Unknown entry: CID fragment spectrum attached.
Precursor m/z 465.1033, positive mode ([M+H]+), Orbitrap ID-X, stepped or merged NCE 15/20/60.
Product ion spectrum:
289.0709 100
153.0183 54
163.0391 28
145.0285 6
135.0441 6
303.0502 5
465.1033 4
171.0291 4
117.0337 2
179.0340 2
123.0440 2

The [M+H]+ assignment implies a neutral mass of 465.1033 - 1.0073 = 464.0960 Da.
Of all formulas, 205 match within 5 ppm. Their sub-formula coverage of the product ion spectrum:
C17H17ClN8O6 +0.1 ppm, 100%
C14H20N6O10S -0.3 ppm, 100%
C22H24O7S2 -0.7 ppm, 100%
C21H20O12 +1.2 ppm, 100%
Tie-break: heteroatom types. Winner C21H20O12 (+1.2 ppm, RDBE 12); runner-up C22H24O7S2 needs more element kinds.
Here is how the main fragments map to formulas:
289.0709 C15H13O6+, loss of an anhydro-hexuronic acid (C6H8O6)
163.0391 C9H7O3+, loss of C12H14O9
153.0183 C7H5O4+, loss of C14H16O8
145.0285 C9H5O2+, loss of C12H16O10
135.0441 C8H7O2+, loss of C13H14O10
Likely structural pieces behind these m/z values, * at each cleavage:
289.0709 *Oc1cc(O)c2c(c1)OC(c1ccc(O)c(O)c1)CC2=O
135.0441 *CC(*)c1ccc(O)c(O)c1
Record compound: Eriodictyol 7-O-glucuronide [C21H20O12] O=C1CC(c2ccc(O)c(O)c2)Oc2cc(OC3OC(C(=O)O)C(O)C(O)C3O)cc(O)c21
Superclass/class: Phenylpropanoids and polyketides > Flavonoids > Flavonoid glycosides
